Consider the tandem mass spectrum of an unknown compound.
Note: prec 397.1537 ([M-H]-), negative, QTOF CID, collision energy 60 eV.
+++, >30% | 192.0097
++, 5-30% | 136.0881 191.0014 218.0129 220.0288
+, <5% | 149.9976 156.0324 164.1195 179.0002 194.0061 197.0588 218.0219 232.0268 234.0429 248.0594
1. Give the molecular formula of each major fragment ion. 220.0288 C10H7ClN3O-; 218.0129 C10H5ClN3O-; 191.0014 C9H4ClN2O-; 136.0881 C7H10N3-
2. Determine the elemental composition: C20H23ClN6O
3. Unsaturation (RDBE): 12
4. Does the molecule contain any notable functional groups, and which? tertiary amine, benzene ring, piperazine, pyrimidine, aryl chloride
5. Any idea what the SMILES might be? N1(Cc2nc3ccc(Cl)cc3c(=O)[nH]2)CCN(c2nccc(C(C)C)n2)CC1
